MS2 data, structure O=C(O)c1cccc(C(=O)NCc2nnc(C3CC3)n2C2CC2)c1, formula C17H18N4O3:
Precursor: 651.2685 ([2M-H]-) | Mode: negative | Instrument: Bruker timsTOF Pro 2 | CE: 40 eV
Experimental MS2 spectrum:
	160.0767 (4)
	241.1092 (16) (C13H13N4O-)
	281.1405 (19) (C16H17N4O-)
	325.1306 (100) (C17H17N4O3-)
CCS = 248.5
